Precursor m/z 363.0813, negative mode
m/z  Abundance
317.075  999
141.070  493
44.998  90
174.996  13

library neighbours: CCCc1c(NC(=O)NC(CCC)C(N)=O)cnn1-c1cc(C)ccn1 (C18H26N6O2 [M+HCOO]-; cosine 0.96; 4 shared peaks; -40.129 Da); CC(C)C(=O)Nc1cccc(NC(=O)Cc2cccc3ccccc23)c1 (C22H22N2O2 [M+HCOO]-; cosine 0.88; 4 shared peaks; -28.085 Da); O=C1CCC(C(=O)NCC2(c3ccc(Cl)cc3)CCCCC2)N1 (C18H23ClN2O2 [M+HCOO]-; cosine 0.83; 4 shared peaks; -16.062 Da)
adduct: [M+HCOO]-
neutral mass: 318.0827
formula: C19H14N2OS
groups: amide, benzene ring, thiazole
smiles: c1nc2cc(NC(=O)Cc3cccc4ccccc34)ccc2s1
instrument: Orbitrap ID-X
collision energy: NCE 20
